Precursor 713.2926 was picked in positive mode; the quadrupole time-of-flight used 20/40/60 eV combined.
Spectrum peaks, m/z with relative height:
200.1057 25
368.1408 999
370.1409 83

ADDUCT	[2M+Na]+
FORMULA	C18H23N3O2S
